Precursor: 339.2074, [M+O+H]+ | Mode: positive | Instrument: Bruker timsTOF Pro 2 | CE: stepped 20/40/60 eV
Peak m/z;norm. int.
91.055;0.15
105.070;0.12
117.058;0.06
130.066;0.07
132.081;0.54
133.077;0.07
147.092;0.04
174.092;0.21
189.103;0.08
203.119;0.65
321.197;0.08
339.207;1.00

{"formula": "C21H26N2O", "fragments": "203.119 C12H15N2O+; 174.092 C11H12NO+; 132.081 C9H10N+; 105.070 C8H9+; 91.055 C7H7+", "groups": "amide, tertiary amine, benzene ring", "smiles": "CC(=O)Nc1cccc2c1CCN(CCC(C)c1ccccc1)C2", "name": "N-[2-(3-phenylbutyl)-1,2,3,4-tetrahydroisoquinolin-5-yl]acetamide"}
